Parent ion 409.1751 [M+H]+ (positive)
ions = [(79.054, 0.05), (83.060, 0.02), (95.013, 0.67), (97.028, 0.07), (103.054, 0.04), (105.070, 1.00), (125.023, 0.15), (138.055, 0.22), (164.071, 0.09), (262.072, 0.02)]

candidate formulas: C15H25F5N2O5 (-1.3 ppm), C23H24N2O5 (-1.7 ppm), C15H29Cl2F3N4O (+1.9 ppm), C16H29N2O8P (+4.1 ppm); 69 CHNOPSFCl formulas within 5 ppm
formula: C23H24N2O5
precursor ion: C23H25N2O5+
fragments: 138.055 C7H8NO2+, 105.070 C8H9+, 95.013 C5H3O2+
groups: amide; tertiary amine; benzene ring; piperazine; furan
smiles: CC(Oc1coc(CN2CCN(C(=O)c3ccco3)CC2)cc1=O)c1ccccc1
instrument: Orbitrap ID-X
collision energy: 60% (normalized)
